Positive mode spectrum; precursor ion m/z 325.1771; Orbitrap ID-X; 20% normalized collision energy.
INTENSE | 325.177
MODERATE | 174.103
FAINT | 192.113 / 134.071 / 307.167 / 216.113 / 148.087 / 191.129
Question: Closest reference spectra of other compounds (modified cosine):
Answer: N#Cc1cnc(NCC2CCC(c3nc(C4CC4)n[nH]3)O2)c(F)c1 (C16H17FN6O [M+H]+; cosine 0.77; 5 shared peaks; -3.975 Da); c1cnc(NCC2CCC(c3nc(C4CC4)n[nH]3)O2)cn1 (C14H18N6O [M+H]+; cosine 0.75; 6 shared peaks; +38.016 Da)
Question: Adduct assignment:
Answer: [M+H]+
Question: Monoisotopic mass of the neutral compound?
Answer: 324.1699
Question: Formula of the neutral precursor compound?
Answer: C17H20N6O
Question: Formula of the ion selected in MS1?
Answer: C17H21N6O+
Question: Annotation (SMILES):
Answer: Cc1cc(NCC2CCC(c3nc(C4CC4)n[nH]3)O2)c(C#N)cn1
